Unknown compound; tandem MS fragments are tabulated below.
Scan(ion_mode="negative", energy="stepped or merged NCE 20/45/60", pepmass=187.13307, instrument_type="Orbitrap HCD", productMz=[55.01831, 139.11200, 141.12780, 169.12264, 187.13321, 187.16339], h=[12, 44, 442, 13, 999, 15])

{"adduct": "[M-H]-", "neutral_losses": "CH2O2 (formic acid (or H2O + CO)) to 141.12780", "formula": "C10H20O3", "class": "Organic acids and derivatives > Hydroxy acids and derivatives", "smiles": "CCCCCCCCC(O)C(=O)O", "name": "hydroxydecanoic acid"}
